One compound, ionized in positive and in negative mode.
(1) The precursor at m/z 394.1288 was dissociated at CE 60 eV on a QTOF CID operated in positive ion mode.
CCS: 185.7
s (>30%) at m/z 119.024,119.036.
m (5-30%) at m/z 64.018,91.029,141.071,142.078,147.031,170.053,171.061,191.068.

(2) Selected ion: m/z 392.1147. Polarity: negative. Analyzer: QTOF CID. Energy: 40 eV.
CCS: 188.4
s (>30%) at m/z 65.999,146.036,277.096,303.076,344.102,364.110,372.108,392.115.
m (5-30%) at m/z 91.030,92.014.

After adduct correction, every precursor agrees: 393.1215 from 394.1288 as [M+H]+, 393.1220 from 392.1147 as [M-H]-.
- Identify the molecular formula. C18H15F4N5O
- Major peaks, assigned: from the [M-H]- precursor, 372.108 C18H13F3N5O-
- Predicted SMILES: O=C(c1ccc2[nH]nnc2n1)N1CCC(F)(c2ccccc2C(F)(F)F)CC1
- Chemical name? 4-fluoro-1-{1H-[1,2,3]triazolo[4,5-b]pyridine-5-carbonyl}-4-[2-(trifluoromethyl)phenyl]piperidine
